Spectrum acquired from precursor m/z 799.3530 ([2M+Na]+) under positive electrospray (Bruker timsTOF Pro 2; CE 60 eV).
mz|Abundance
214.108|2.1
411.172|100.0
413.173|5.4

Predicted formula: C21H28N2O3S
